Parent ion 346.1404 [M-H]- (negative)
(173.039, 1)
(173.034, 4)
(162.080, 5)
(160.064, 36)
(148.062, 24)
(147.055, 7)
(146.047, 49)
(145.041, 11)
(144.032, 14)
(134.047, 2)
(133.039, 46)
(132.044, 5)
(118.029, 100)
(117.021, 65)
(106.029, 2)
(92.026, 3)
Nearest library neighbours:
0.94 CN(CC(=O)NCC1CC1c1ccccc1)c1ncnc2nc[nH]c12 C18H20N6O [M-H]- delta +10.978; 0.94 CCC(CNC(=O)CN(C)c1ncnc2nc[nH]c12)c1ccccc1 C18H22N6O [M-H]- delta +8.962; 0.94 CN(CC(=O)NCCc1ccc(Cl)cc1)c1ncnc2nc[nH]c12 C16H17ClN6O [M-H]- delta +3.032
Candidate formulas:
C9H23ClFN7O4 (-2.1 ppm), C18H17N7O (-5.1 ppm), C20H20F3NO (-5.8 ppm), C13H27ClFNO6 (-9.8 ppm), C16H22N5O2P (-9.9 ppm); 60 CHNOPSFCl formulas within 10 ppm
Formula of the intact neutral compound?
C18H17N7O
Interpreted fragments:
173.034 C7H3N5O-; 162.080 C7H8N5-; 160.064 C7H6N5-; 148.062 C6H6N5-; 146.047 C6H4N5-; 144.032 C6H2N5-; 117.021 C5HN4-
Identify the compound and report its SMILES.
CN(CC(=O)NCc1cccc2cccnc12)c1ncnc2nc[nH]c12
MS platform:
Bruker timsTOF Pro 2
Which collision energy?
60 eV
Collision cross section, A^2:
175.2
